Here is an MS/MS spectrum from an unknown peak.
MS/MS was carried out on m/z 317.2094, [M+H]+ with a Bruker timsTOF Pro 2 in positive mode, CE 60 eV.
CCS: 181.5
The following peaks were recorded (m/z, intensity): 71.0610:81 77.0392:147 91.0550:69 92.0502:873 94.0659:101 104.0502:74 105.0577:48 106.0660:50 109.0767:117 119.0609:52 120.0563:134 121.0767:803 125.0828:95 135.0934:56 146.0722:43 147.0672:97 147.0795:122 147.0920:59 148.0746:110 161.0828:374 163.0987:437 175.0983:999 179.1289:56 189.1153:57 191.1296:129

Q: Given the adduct [M+H]+, what is the neutral mass? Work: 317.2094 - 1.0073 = 316.2021 Da.
At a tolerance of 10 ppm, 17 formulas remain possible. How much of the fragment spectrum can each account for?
C13H25FN6O2 -0.6 ppm, 52%
C14H29N4O2P -2.2 ppm, 52%
C16H24N6O +3.0 ppm, 100%
On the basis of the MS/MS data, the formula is C16H24N6O (+3.0 ppm; 8 rings and double bonds).
So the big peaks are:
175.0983 C9H11N4+, loss of C7H14N2O
163.0987 C8H11N4+, loss of C8H14N2O
161.0828 C8H9N4+, loss of C8H16N2O
121.0767 C7H9N2+, loss of C9H16N4O
120.0563 C6H6N3+, loss of C10H19N3O
92.0502 C6H6N+, loss of C10H19N5O
77.0392 C6H5+, loss of C10H20N6O
Parts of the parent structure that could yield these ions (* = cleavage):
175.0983 *C1CC(c2nnc(N(C)C)[nH]2)CC1*
121.0767 *CNc1cc(C)ccn1
92.0502 *c1cc(C)ccn1
Conclusion: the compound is Cc1ccnc(NCC2CC(c3nnc(N(C)C)[nH]3)CC2O)c1, formula C16H24N6O.
